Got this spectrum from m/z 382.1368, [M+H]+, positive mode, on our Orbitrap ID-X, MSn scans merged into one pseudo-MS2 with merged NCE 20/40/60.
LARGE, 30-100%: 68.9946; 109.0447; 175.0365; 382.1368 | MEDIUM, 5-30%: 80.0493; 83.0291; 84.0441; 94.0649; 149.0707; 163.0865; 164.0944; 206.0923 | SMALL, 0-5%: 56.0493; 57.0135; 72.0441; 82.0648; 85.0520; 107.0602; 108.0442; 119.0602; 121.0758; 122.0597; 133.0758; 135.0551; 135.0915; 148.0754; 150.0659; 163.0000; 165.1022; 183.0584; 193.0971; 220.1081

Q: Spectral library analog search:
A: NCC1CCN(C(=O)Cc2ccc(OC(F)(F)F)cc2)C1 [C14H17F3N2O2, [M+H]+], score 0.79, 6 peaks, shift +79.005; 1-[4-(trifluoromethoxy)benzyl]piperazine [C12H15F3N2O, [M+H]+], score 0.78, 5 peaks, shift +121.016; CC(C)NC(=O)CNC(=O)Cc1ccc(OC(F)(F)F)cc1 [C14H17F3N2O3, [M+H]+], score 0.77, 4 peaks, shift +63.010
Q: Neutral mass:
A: 381.1300
Q: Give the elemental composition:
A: C18H18F3N3O3
Q: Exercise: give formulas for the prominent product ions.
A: 175.0365 C8H6F3O+; 164.0944 C9H12N2O+; 163.0865 C9H11N2O+; 149.0707 C8H9N2O+; 94.0649 C6H8N+; 84.0441 C4H6NO+; 80.0493 C5H6N+; 68.9946 CF3+
Q: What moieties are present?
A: amide; benzene ring; pyridine; morpholine; trifluoromethyl
Q: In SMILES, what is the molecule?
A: O=C(NCc1ccc(OC(F)(F)F)cc1)c1cncc(N2CCOCC2)c1
